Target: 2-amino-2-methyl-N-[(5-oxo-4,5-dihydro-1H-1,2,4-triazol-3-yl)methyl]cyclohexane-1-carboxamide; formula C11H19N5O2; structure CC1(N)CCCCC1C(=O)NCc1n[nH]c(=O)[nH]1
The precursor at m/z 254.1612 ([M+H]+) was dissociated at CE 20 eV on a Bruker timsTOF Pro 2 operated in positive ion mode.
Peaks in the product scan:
95.086 45 C7H11+
97.101 23 C7H13+
98.035 6 C3H4N3O+
115.062 63 C3H7N4O+
123.081 31 C8H11O+
140.107 53 C8H14NO+
141.041 7 C4H5N4O2+
195.125 4 C9H15N4O+
219.123 7 C11H15N4O+
220.107 5 C11H14N3O2+
237.135 50 C11H17N4O2+
254.161 100 C11H20N5O2+
